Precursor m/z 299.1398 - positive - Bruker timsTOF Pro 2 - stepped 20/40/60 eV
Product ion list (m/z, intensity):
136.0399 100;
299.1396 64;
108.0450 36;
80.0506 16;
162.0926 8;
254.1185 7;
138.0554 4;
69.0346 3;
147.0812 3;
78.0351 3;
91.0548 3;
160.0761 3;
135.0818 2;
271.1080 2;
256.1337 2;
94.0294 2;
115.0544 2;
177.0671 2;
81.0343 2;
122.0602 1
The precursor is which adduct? [M+H]+. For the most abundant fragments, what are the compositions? 162.0926 C10H12NO+; 138.0554 C7H8NO2+; 136.0399 C7H6NO2+; 108.0450 C6H6NO+; 80.0506 C5H6N+. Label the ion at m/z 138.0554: C7H8NO2+. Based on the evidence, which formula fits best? C17H18N2O3. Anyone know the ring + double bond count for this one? 10. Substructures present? amide, methoxy, benzene ring. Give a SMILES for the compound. COc1ccc2c(c1)CN(C(=O)c1ncoc1C1CC1)CC2.
